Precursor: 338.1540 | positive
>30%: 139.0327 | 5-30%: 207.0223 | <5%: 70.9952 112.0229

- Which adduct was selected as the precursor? [M+H]+
- Candidate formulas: C16H23N3O3S (+2.1 ppm), C14H25F2N3S2 (+2.8 ppm), C17H16FN7 (+4.8 ppm), C13H21F2N3O5 (+5.3 ppm); 48 CHNOPSFCl formulas within 10 ppm
- What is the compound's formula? C16H23N3O3S
- Substructures: amide, alcohol, thiazole, pyrimidine
- What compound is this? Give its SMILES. CCC(C)C(C)(O)CNC(=O)c1cnc2sc(C)c(C)n2c1=O
- What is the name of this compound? N-(2-hydroxy-2,3-dimethylpentyl)-2,3-dimethyl-5-oxo-5H-[1,3]thiazolo[3,2-a]pyrimidine-6-carboxamide
- MS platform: Bruker timsTOF Pro 2
- Which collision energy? 60 eV
- CCS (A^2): 178.1
